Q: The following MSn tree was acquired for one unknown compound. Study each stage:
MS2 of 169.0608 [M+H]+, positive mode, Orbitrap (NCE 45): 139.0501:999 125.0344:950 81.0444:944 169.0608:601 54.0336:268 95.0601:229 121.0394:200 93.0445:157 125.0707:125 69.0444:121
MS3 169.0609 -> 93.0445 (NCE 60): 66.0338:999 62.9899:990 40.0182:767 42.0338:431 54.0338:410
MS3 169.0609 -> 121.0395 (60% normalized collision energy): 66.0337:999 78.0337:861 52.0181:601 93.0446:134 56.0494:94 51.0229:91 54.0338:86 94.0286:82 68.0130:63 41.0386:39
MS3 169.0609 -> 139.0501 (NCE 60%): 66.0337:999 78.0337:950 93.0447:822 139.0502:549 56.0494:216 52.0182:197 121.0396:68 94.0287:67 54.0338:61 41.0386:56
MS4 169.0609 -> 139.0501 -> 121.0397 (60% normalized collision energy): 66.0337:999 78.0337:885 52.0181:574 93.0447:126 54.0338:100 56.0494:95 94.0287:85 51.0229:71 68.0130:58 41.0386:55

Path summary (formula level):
C7H9N2O3+ -(C2H4O3)-> C5H5N2+
C7H9N2O3+ -(CH4O2)-> C6H5N2O+
C7H9N2O3+ -(CH2O)-> C6H7N2O2+ -(H2O)-> C6H5N2O+
FORMULA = C7H8N2O3
SMILES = O=C(O)c1cnc2n1CCOC2
